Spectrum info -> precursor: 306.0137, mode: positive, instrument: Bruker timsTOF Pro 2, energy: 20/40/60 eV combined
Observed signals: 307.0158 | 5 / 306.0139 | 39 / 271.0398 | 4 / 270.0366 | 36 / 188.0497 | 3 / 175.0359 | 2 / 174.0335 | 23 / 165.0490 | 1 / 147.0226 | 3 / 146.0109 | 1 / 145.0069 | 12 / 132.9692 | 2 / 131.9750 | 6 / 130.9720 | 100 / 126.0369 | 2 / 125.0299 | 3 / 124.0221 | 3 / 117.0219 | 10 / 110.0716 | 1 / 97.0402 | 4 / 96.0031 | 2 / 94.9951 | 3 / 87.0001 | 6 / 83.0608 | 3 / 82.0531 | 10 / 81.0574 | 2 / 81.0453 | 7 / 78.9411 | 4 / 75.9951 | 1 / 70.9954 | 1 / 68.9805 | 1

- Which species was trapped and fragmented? [M+H]+
- Which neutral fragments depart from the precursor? ClH (hydrogen chloride) to 270.0366
- MolecularFormula: C10H12ClN3O2S2
- Please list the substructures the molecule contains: sulfonamide, thiophene, pyrazole, aryl chloride
- Proposed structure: CN(Cc1ccc(Cl)s1)S(=O)(=O)c1ccnn1C
